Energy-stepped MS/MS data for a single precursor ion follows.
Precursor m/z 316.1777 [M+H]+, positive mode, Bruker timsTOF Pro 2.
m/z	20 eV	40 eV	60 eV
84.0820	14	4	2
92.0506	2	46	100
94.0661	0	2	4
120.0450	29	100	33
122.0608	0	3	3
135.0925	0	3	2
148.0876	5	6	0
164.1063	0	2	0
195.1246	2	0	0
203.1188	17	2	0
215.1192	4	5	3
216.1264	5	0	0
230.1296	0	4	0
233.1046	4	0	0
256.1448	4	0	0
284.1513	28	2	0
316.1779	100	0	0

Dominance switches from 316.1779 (C16H22N5O2+) to 92.0506 (C6H6N+) across the collision energy range.
{"formula": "C16H21N5O2", "smiles": "COCc1n[nH]c(C2CCCCN2C(=O)c2ccc(C)nc2)n1", "name": "5-{2-[3-(methoxymethyl)-1H-1,2,4-triazol-5-yl]piperidine-1-carbonyl}-2-methylpyridine"}
